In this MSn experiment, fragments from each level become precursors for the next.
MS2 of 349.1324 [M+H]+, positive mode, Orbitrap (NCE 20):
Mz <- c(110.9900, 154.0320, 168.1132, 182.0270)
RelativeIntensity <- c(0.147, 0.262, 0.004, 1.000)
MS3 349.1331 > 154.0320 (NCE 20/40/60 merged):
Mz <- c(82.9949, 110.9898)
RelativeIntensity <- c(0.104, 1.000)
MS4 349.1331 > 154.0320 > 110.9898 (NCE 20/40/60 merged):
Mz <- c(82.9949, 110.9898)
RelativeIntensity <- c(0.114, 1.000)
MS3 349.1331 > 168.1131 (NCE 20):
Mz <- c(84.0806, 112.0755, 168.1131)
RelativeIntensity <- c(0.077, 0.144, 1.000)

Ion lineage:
C16H21N4O3S+ -(C9H13N3O2)-> C7H8NOS+ -(C2H5N)-> C5H3OS+
C16H21N4O3S+ -(C8H7NO2S)-> C8H14N3O+
Chemical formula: C16H20N4O3S. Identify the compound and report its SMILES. c1csc(C(=O)N(C)CC(=O)N2CCC(c3nc(C)no3)CC2)c1.
